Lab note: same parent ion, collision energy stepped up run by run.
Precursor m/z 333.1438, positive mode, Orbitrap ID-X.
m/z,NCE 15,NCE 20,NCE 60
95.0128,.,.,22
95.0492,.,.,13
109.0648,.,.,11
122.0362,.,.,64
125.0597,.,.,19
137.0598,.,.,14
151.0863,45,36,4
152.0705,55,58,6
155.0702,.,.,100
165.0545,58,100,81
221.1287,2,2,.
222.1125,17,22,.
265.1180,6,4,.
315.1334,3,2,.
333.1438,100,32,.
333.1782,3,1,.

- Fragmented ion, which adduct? [M+H]+
- Fragmentation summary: 222.1125 C12H16NO3+; 165.0545 C9H9O3+; 152.0705 C8H10NO2+; 151.0863 C8H11N2O+; 137.0598 C8H9O2+; 125.0597 C7H9O2+; 122.0362 C7H6O2+; 109.0648 C7H9O+
- What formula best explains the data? C17H20N2O5
- Can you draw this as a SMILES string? COc1cc(OC)cc(C(=O)NCCCNC(=O)c2ccco2)c1
